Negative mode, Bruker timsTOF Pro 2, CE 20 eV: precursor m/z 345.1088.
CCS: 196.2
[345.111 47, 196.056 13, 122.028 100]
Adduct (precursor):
[M-H]-
Predicted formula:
C15H20F2N2O3S
Unsaturation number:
6
Top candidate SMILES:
CC(C)NS(=O)(=O)C1CCN(C(=O)c2ccc(C(F)F)cc2)C1
